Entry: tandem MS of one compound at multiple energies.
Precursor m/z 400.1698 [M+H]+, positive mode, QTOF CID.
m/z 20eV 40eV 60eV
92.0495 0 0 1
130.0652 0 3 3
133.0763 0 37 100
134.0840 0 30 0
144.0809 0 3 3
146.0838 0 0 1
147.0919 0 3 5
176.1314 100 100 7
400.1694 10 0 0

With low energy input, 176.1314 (C11H16N2+) is the prominent product ion; with high energy input, 133.0763 (C8H9N2+) is.
Annotate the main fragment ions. 176.1314 C11H16N2+; 134.0840 C8H10N2+; 133.0763 C8H9N2+. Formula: C21H25N3O3S. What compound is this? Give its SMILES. CC1CN(C)c2ccccc2N(S(=O)(=O)c2ccc3c(c2)C(C)(C)C(=O)N3)C1.
